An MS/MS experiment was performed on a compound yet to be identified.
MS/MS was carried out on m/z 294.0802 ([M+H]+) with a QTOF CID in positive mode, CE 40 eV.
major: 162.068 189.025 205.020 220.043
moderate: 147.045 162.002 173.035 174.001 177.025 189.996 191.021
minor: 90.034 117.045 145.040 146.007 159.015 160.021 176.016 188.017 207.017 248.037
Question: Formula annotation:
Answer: C14H15NO4S
Question: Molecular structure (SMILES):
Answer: c1cc(-c2csc(C(=O)OCC)n2)cc(OC)c1OC
